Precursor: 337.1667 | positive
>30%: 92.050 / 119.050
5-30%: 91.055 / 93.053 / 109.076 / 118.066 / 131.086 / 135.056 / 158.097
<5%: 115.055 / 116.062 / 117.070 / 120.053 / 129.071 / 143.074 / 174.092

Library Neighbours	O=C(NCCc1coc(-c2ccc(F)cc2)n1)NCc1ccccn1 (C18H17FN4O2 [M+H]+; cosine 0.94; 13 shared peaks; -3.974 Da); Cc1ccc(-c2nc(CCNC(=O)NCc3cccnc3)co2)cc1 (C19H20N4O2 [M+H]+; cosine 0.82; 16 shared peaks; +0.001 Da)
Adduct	[M+H]+
Formula	C19H20N4O2
Fragments	158.097 C11H12N+; 118.066 C8H8N+; 109.076 C6H9N2+; 92.050 C6H6N+; 91.055 C7H7+
Smiles	Cc1ccc(-c2nc(CCNC(=O)NCc3ccccn3)co2)cc1
Instrument	Bruker timsTOF Pro 2
Collision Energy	60 eV
Ccs	177.6
